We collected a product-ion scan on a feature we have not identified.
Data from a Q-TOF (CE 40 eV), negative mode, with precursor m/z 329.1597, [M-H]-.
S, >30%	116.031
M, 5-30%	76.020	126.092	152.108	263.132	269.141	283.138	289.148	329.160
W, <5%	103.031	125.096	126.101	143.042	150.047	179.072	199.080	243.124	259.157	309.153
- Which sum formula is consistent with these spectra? C15H21F3N4O
- Inferred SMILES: O=C(NCc1nnc2n1CCC(C(F)(F)F)C2)C1CCCCC1
